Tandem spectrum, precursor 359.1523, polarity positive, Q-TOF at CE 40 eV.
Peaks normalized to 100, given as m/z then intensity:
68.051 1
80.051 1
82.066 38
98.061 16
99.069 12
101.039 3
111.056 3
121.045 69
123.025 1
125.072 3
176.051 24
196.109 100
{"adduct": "[M+H]+", "formula": "C18H19FN4O3", "smiles": "Cn1cc(OC2CN(Cc3ncc(-c4cccc(F)c4)o3)CC2O)cn1"}
